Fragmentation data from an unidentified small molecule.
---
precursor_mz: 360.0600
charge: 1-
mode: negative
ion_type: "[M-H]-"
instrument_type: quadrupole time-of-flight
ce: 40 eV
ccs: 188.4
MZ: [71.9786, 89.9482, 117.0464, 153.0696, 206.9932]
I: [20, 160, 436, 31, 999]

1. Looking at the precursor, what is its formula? C15H14N5O2S2-
2. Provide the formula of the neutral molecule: C15H15N5O2S2
3. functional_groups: aniline nitrogen, thioether, benzene ring, pyrimidine
4. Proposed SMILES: Cn1c(CSc2nnc(Nc3ccccc3)s2)cc(=O)n(C)c1=O
